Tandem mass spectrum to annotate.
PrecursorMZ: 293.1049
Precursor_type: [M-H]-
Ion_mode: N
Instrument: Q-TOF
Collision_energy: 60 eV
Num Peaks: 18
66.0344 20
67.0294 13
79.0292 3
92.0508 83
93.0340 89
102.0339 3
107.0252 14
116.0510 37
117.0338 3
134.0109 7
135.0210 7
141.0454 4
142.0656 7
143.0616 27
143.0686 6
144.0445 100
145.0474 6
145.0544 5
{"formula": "C16H14N4O2", "smiles": "O=C(Cn1cccn1)Nc1ccnc(Oc2ccccc2)c1", "name": "N-(2-phenoxypyridin-4-yl)-2-(1H-pyrazol-1-yl)acetamide"}
